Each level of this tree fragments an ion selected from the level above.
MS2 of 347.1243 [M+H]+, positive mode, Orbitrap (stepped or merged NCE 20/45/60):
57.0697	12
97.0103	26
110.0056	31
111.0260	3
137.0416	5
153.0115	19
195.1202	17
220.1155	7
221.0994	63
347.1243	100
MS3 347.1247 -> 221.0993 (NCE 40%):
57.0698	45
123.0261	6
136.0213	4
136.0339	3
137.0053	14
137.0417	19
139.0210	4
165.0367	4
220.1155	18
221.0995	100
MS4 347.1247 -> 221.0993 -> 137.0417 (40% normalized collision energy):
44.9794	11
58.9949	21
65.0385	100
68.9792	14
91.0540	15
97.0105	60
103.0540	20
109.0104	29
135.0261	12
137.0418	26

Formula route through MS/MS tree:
C18H23N2OS2+ -(C5H6N2S)-> C13H17OS+ -(C5H8O)-> C8H9S+
Neutral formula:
C18H22N2OS2
Best-matching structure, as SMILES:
CC(C)(C)C1CCc2c(C(=O)NN=Cc3cccs3)csc2C1
